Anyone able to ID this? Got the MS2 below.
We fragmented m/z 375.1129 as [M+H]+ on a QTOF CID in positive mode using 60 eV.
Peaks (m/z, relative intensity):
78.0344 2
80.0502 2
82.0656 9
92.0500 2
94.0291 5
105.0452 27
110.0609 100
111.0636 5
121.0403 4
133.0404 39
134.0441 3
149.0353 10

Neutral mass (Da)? 374.1049
Q: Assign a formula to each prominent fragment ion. 133.0404 C7H5N2O+, 110.0609 C6H8NO+, 105.0452 C6H5N2+, 94.0291 C5H4NO+, 82.0656 C5H8N+
Based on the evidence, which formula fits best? C17H18N4O4S
Functional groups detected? sulfonamide, benzene ring, pyridine, pyrrolidine, imidazole
Deduced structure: Cc1ccc(OC2CCN(S(=O)(=O)c3ccc4[nH]c(=O)[nH]c4c3)C2)cn1
